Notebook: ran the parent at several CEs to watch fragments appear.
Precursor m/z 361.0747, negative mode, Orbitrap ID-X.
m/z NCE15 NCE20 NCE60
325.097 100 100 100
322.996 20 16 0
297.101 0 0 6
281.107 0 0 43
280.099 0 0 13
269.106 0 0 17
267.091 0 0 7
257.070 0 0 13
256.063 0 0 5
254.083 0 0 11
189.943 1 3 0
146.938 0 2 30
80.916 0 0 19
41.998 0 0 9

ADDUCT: [M+Cl]-
FRAGMENTS: 325.097 C21H13N2O2-; 281.107 C20H13N2-; 280.099 C20H12N2-
FORMULA: C21H14N2O2
SMILES: N#Cc1c[nH]c2ccc(-c3ccc(-c4c(O)cccc4O)cc3)cc12
